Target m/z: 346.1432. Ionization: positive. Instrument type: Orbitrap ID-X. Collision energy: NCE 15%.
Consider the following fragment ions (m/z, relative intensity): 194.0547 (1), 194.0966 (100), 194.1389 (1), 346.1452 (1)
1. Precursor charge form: [M+H]+
2. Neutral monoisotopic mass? 345.1365
3. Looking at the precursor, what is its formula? C22H20NO3+
4. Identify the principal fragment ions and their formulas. 194.0966 C14H12N+
5. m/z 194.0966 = C14H12N+
6. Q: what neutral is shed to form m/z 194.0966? C8H8O3
7. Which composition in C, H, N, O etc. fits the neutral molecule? C22H19NO3
8. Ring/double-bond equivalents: 14
9. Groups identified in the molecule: ester; methoxy; benzene ring
10. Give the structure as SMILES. COC(=O)c1ccccc1OC(=Nc1ccc(C)cc1)c1ccccc1
